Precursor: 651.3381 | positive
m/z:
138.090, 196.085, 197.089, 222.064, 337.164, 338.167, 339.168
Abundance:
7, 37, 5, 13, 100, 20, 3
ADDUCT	[2M+Na]+
FORMULA	C17H22N4O2
SMILES	COC1(CNC(=O)Nc2cc(C)n(-c3ccccc3)n2)CCC1
NAME	3-[(1-methoxycyclobutyl)methyl]-1-(5-methyl-1-phenyl-1H-pyrazol-3-yl)urea
INSTRUMENT	Bruker timsTOF Pro 2
COLLISION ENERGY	60 eV
CCS	260.4
